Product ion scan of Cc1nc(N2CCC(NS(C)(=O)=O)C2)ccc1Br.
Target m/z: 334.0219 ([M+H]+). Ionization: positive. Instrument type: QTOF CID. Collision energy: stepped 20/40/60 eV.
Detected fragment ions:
#m/z	rel. int.
334.0227	1.00
239.0182	0.31
237.0024	0.12
210.9872	0.36
199.9940	0.10
198.9882	0.17
171.9768	0.17
170.9684	0.12
169.9609	0.34
159.0919	0.13
142.9495	0.17
132.0680	0.08
